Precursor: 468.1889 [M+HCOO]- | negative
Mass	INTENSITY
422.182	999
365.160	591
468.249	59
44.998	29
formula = C22H25N5O4
fragments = 422.182 C22H24N5O4-; 365.160 C20H21N4O3-
smiles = O(c1cncc(C)c1)c1cc(NC(=O)NC)ncc1-c1ccc(OCC(C)(C)O)nc1
instrument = Orbitrap ID-X
collision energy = NCE 20%
